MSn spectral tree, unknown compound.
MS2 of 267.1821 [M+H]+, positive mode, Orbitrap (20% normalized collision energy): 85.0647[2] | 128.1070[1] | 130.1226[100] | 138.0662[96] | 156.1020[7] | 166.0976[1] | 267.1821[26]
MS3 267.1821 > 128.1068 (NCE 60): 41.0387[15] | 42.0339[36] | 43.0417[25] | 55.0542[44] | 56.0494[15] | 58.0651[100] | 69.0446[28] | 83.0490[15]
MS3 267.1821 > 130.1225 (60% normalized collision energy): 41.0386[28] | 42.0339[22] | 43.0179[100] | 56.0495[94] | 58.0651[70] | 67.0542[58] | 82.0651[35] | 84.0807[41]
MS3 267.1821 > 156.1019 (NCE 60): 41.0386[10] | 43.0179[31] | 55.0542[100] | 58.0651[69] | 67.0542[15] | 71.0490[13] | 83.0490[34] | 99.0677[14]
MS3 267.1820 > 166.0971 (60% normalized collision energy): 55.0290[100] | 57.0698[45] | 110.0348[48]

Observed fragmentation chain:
C13H23N4O2+ -(C6H9N3O)-> C7H14NO+
C13H23N4O2+ -(C6H7N3O)-> C7H16NO+
C13H23N4O2+ -(C5H9N3)-> C8H14NO2+
C13H23N4O2+ -(C5H11NO)-> C8H12N3O+
formula	C13H22N4O2
smiles	CCN(CC1CCCO1)C(=O)Nc1cc(C)nn1C
